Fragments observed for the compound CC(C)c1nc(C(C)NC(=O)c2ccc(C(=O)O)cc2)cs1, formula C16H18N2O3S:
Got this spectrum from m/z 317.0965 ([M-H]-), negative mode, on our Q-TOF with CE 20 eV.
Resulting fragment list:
(120.045 0.15) <C7H6NO->, (137.007 0.14), (152.055 0.03) <C8H10NS->,
(187.087 0.22), (199.088 0.03), (239.119 0.52),
(258.085 0.06) <C14H14N2OS->, (273.106 0.13) <C15H17N2OS->, (317.097 1.00) <C16H17N2O3S->
